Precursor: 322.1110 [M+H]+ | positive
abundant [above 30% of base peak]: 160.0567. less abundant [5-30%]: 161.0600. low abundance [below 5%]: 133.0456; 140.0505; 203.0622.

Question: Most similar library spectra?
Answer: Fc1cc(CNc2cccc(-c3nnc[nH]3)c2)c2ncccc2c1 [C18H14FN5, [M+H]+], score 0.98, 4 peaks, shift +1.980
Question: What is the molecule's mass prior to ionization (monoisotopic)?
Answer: 321.1026
Question: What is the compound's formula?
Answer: C17H12FN5O
Question: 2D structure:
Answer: Fc1cc(CNc2nnc(-c3ccncc3)o2)c2ncccc2c1
Question: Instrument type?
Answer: Bruker timsTOF Pro 2
Question: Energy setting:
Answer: 40 eV
Question: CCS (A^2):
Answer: 174.5
